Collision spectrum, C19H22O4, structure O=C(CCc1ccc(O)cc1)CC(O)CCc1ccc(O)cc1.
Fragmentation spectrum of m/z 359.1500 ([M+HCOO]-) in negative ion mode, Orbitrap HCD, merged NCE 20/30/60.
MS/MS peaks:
(313.143 67) (163.076 10) (149.060 100) (57.034 7) (44.998 5) (43.019 6) (41.003 6)
